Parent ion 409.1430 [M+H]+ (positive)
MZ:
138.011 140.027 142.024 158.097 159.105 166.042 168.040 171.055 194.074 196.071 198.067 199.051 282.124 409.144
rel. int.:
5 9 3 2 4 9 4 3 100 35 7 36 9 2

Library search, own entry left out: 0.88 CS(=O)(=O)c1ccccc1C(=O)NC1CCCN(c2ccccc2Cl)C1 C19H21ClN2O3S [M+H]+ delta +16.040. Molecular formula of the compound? C22H21ClN4O2. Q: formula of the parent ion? C22H22ClN4O2+. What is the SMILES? O=C(NC1CCCN(c2ccccc2Cl)C1)c1ccc(-c2ccncc2)[nH]c1=O. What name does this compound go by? N-[1-(2-chlorophenyl)piperidin-3-yl]-6-oxo-1,6-dihydro-[2,4'-bipyridine]-5-carboxamide. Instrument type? Bruker timsTOF Pro 2. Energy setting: 40 eV. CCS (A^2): 201.1.
